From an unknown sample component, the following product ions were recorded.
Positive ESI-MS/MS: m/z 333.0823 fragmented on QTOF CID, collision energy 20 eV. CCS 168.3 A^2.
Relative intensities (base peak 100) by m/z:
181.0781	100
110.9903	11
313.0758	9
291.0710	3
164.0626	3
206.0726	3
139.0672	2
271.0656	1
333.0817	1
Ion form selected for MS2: [M+H]+
Formula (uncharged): C15H13FN4O2S
Structure, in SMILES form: c1(-c2nc(CNc3cc(NC(C)=O)ccc3F)no2)ccsc1
